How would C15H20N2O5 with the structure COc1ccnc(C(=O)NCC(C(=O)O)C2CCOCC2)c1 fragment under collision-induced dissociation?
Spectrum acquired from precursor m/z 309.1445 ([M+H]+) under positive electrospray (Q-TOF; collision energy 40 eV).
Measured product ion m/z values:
mz 95.049 intensity 100 "C6H7O+"
mz 108.045 intensity 98 "C6H6NO+"
mz 136.039 intensity 56 "C7H6NO2+"
mz 165.066 intensity 42 "C8H9N2O2+"
mz 97.065 intensity 10 "C6H9O+"
mz 67.054 intensity 8 "C5H7+"
mz 93.070 intensity 7 "C7H9+"
mz 91.054 intensity 6 "C7H7+"
mz 77.038 intensity 6 "C6H5+"
mz 81.069 intensity 4 "C6H9+"
mz 139.076 intensity 3 "C8H11O2+"
mz 93.021 intensity 3 "C5H3NO+"
